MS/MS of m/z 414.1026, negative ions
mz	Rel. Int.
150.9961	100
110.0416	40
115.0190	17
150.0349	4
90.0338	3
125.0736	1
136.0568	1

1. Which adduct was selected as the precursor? [M-H]-
2. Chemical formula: C21H19ClFN3O3
3. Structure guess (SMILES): O=C(CN1CCN(C(=O)c2cc3cc(Cl)ccc3o2)CC1)Nc1cccc(F)c1
4. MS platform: Bruker timsTOF Pro 2
5. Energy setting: 60 eV
6. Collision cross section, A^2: 207.1
